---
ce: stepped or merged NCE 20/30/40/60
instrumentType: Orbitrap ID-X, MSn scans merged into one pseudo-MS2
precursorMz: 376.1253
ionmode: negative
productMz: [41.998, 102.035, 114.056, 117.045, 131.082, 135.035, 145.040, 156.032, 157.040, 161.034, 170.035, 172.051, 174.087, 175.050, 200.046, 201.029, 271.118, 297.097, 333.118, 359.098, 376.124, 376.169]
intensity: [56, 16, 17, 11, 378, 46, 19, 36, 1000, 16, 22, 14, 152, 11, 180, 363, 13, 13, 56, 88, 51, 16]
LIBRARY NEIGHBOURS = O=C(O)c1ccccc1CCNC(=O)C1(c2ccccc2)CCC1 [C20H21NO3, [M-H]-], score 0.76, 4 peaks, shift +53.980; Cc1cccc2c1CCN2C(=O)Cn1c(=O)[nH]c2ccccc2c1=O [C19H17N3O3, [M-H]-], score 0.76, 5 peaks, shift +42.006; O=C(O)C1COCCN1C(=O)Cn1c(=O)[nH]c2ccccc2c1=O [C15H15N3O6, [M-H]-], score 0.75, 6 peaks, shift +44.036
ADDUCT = [M-H]-
NEUTRAL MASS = 377.1335
CANDIDATE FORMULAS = C18H24N3O2PS (-0.3 ppm), C19H24ClN3OS (-0.8 ppm), C16H19N5O6 (-2.5 ppm), C20H19N5OS (+4.1 ppm); 46 CHNOPSFCl formulas within 5 ppm
FORMULA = C16H19N5O6
NEUTRAL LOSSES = H3N (ammonia) to 359.098, CHNO (isocyanic acid) to 333.118
CLASS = Carboxylic acids and derivatives
SMILES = NC(=O)NCCCC(NC(=O)Cn1c(=O)[nH]c2ccccc2c1=O)C(=O)O
